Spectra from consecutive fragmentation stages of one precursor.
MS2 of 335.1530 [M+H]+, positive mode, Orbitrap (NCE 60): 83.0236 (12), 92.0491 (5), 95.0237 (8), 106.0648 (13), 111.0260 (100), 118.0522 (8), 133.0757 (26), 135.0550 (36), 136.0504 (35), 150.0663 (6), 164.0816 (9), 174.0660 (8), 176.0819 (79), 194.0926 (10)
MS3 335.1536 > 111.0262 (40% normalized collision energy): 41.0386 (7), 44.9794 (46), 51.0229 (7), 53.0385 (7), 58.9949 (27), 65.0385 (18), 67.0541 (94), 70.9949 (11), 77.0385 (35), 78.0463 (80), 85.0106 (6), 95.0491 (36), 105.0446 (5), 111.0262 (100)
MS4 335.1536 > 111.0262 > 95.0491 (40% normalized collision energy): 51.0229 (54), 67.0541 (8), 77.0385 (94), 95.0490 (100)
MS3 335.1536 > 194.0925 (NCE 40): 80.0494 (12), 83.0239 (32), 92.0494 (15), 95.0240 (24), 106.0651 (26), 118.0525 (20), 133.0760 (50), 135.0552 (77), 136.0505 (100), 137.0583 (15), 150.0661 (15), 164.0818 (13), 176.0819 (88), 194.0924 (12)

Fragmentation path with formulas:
C16H23N4O2S+ -(C10H16N4O2)-> C6H7S+
C16H23N4O2S+ -(C7H11NS)-> C9H12N3O2+
Question: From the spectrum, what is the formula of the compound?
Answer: C16H22N4O2S
Question: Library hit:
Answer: 3-methyl-1-[1-methyl-3-(oxolan-2-yl)-1H-pyrazol-5-yl]-3-[(5-methylthiophen-2-yl)methyl]urea
Question: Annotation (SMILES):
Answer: Cc1ccc(CN(C)C(=O)Nc2cc(C3CCCO3)nn2C)s1
